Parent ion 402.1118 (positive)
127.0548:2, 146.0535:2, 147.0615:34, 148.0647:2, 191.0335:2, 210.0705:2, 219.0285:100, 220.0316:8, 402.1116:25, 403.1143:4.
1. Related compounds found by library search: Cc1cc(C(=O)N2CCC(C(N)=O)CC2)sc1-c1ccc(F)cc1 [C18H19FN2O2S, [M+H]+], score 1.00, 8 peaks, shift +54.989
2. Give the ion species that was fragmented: [M+H]+
3. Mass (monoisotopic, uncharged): 401.1032
4. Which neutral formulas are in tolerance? C12H22ClF5N3O2P (-3.3 ppm), C20H20FN3OS2 (+3.3 ppm), C10H22ClF2N3O9 (+8.1 ppm), C19H26Cl2NO2P (-8.2 ppm), C13H25FN3O4PS2 (+9.3 ppm); 175 CHNOPSFCl formulas within 10 ppm
5. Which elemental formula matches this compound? C20H20FN3OS2
6. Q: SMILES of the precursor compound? Cc1cnc(N2CCN(C(=O)c3cc(C)c(-c4ccc(F)cc4)s3)CC2)s1
7. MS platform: Bruker timsTOF Pro 2
8. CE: 20/40/60 eV combined
9. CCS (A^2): 195.8
